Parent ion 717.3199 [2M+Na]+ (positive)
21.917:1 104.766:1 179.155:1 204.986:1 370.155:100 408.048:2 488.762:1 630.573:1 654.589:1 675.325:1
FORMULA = C18H22FN3O3
RDBE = 9
SMILES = CC1CN(C(=O)CCc2nc(C(C)(C)C)no2)c2cccc(F)c2O1
INSTRUMENT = Bruker timsTOF Pro 2
COLLISION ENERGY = 20 eV
CCS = 243.4
